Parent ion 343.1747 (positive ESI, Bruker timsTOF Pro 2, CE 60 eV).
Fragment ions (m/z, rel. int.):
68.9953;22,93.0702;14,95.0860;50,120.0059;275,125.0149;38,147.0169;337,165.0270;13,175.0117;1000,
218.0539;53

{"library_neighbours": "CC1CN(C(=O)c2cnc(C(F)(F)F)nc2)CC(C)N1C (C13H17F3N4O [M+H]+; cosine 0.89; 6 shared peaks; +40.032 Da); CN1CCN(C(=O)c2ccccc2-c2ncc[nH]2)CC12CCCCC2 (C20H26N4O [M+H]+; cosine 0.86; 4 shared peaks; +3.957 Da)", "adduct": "[M+H]+", "formula": "C16H21F3N4O", "fragments": "218.0539 C8H7F3N3O+, 175.0117 C6H2F3N2O+, 147.0169 C5H2F3N2+, 95.0860 C7H11+", "name": "4-methyl-1-[2-(trifluoromethyl)pyrimidine-5-carbonyl]-1,4-diazaspiro[5.5]undecane", "smiles": "CN1CCN(C(=O)c2cnc(C(F)(F)F)nc2)C2(CCCCC2)C1"}
